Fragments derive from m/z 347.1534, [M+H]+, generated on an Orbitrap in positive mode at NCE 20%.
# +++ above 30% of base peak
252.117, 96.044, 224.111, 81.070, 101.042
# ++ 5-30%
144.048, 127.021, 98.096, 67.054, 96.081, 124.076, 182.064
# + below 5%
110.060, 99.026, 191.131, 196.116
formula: C17H22N4O2S
groups: amide, pyridine
smiles: CCCc1nnsc1C(=O)NC1CCC(Oc2ccccn2)CC1
